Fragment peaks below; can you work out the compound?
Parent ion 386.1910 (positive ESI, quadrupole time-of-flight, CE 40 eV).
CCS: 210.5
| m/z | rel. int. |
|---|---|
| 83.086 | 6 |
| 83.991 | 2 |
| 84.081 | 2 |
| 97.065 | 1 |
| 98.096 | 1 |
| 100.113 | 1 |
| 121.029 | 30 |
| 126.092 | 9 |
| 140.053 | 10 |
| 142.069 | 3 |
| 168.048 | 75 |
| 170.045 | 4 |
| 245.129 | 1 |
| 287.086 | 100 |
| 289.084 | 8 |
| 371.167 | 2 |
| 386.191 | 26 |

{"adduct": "[M+H]+", "formula": "C21H27N3O2S", "smiles": "C1CC(C)CCN1C(=O)c1ccc(NC(=O)c2cnc(C(C)(C)C)s2)cc1", "name": "2-tert-butyl-N-[4-(4-methylpiperidine-1-carbonyl)phenyl]-1,3-thiazole-5-carboxamide"}
